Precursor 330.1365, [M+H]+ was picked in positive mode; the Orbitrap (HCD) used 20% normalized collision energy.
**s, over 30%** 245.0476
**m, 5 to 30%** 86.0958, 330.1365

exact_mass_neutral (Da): 329.1295. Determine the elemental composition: C18H20ClN3O. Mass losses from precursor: C5H11N (piperidine) to 245.0476. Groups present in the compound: amide, tertiary amine, benzene ring, pyridine, piperidine, aryl chloride. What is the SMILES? C1CCCN(Cc2ccc(NC(=O)c3cccnc3Cl)cc2)C1.
